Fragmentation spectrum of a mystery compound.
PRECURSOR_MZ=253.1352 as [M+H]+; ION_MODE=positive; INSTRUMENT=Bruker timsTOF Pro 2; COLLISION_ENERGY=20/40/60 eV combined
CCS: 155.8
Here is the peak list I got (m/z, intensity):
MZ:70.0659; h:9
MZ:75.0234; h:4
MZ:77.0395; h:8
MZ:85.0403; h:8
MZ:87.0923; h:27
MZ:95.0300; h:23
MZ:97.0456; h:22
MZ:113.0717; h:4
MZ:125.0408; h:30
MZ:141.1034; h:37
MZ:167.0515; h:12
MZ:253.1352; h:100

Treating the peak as [M+H]+ leaves a neutral of 253.1352 - 1.0073 = 252.1279 Da.
Got 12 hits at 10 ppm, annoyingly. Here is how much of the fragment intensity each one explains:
C13H17FN2O2 +2.1 ppm, 100%
C8H18ClFN6 +5.4 ppm, 69%
C16H16N2O +6.6 ppm, 76%
C6H14F2N8O +8.2 ppm, 81%
Final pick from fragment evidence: C13H17FN2O2, at +2.1 ppm, RDBE 6.
Which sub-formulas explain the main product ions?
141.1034 C7H13N2O+, loss of C6H5FO
125.0408 C7H6FO+, loss of C6H12N2O
97.0456 C6H6F+, loss of C7H12N2O2
95.0300 C6H4F+, loss of C7H14N2O2
87.0923 C4H11N2+, loss of C9H7FO2
Which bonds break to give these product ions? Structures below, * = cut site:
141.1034 *CCC(=O)N1CCC(N)C1
125.0408 *COc1ccccc1F
97.0456 *c1ccccc1F
95.0300 *c1ccccc1F
The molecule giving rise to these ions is NC1CCN(C(=O)CCOc2ccccc2F)C1 (C13H17FN2O2).
Without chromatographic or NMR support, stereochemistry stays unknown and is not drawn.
